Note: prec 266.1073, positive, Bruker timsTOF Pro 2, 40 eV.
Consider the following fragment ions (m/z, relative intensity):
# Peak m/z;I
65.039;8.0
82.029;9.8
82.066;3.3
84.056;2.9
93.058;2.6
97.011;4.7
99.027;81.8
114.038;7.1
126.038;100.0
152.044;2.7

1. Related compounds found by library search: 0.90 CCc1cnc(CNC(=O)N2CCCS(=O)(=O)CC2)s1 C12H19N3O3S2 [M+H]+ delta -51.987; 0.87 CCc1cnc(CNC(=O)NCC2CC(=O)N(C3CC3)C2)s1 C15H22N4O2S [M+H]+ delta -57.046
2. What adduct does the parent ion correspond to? [M+H]+
3. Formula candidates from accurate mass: C11H15N5OS (+1.1 ppm), C9H20N3O2PS (-5.1 ppm), C10H19NO5S (+6.1 ppm); 17 CHNOPSFCl formulas within 10 ppm
4. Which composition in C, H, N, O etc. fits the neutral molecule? C11H15N5OS
5. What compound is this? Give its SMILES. n1ncc(C(=O)N(C)Cc2ncc(CC)s2)n1C
